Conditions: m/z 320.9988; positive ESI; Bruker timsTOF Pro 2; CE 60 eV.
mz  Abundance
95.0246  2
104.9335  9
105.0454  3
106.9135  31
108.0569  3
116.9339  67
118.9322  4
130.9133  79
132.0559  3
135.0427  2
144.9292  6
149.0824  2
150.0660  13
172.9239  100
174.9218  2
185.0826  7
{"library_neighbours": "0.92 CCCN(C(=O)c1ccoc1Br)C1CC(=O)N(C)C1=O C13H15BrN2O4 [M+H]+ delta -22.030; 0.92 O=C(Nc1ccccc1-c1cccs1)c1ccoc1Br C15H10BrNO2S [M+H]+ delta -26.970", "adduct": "[M+H]+", "formula": "C12H9BrN4O2", "precursor_ion": "C12H10BrN4O2+", "fragments": "185.0826 C10H9N4+; 172.9239 C5H2BrO2+; 144.9292 C4H2BrO+; 116.9339 C3H2Br+", "smiles": "Cn1[nH]cc2c(=NC(=O)c3ccoc3Br)ccnc1-2", "name": "2-bromo-N-{1-methyl-1H,2H,4H-pyrazolo[3,4-b]pyridin-4-ylidene}furan-3-carboxamide"}
